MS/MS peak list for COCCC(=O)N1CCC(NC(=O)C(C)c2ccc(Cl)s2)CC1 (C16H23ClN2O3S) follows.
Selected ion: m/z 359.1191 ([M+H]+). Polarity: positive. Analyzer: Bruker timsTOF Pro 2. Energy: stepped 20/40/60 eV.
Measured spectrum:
(359.1198, 100)[C16H24ClN2O3S+] (273.0829, 87)[C12H18ClN2OS+] (144.9878, 66)[C6H6ClS+] (84.0815, 39)[C5H10N+] (327.0933, 32)[C15H20ClN2O2S+] (110.0189, 11)[C6H6S+] (109.0114, 8)[C6H5S+] (256.0569, 7)[C12H15ClNOS+] (187.1451, 5)[C9H19N2O2+] (170.1181, 4)[C9H16NO2+]
(138.0922, 3)[C8H12NO+] (127.0873, 3)[C6H11N2O+] (82.0659, 3)[C5H8N+] (155.1183, 2)[C8H15N2O+] (190.0094, 2)[C7H9ClNOS+] (299.0613, 2)[C13H16ClN2O2S+]
